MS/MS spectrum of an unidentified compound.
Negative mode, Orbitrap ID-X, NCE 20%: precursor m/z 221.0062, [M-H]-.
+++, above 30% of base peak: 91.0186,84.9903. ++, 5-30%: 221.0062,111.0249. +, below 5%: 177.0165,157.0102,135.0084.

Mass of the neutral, [M-H]- basis: 221.0062 + 1.0073 = 222.0135 Da
There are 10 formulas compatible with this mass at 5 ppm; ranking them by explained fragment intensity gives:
C4H10ClF2N2O2P -0.8 ppm, 100%
C8H5F3O4 -2.3 ppm, 100%
C5H10Cl2F2N2O -1.6 ppm, 49%
C8H9Cl2FN2 +3.6 ppm, 49%
Tie-break: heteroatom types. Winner C8H5F3O4 (-2.3 ppm, RDBE 5); runner-up C4H10ClF2N2O2P needs more element kinds.
Reading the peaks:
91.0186 C6H3O-, loss of C2HF3O3
84.9903 CF3O-, loss of C7H4O3
Substructures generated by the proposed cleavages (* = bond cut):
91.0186 *c1cccc(O)c1*
84.9903 *OC(F)(F)F
It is 3-hydroxy-2-(trifluoromethoxy)benzoic acid, C8H5F3O4; SMILES string O=C(O)c1cccc(O)c1OC(F)(F)F.
Remember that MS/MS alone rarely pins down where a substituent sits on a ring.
